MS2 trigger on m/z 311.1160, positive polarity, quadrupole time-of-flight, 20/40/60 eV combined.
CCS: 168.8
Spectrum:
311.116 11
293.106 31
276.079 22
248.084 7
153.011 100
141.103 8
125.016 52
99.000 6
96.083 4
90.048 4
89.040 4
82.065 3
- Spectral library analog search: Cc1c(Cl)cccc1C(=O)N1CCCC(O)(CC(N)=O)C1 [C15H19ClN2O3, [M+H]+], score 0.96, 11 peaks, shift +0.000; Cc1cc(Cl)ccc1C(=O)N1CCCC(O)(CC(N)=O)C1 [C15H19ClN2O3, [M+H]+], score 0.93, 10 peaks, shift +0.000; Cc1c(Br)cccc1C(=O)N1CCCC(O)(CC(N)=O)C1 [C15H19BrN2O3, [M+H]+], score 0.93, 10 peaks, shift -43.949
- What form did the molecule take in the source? [M+H]+
- How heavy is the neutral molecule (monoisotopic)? 310.1084
- Which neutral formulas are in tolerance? C15H19ClN2O3 (+1.0 ppm), C7H17F3N4O6 (-4.2 ppm), C11H23N2O4PS (-9.3 ppm); 45 CHNOPSFCl formulas within 10 ppm
- Neutral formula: C15H19ClN2O3
- 2D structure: Cc1ccc(Cl)cc1C(=O)N1CCCC(O)(CC(N)=O)C1
- Title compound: 2-[1-(5-chloro-2-methylbenzoyl)-3-hydroxypiperidin-3-yl]acetamide
